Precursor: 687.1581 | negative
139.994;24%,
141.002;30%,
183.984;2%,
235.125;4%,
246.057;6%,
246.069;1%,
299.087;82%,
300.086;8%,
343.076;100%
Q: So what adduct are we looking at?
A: [2M-H]-
Q: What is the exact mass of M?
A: 344.0831
Q: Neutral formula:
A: C17H16N2O4S
Q: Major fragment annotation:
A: 141.002 C6H5O2S-
Q: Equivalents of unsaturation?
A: 11
Q: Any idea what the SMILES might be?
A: Cc1ccc(N(CCC#N)S(=O)(=O)c2ccc(C(=O)O)cc2)cc1
Q: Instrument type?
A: Bruker timsTOF Pro 2
Q: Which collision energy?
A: 40 eV
Q: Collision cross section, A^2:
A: 248.3
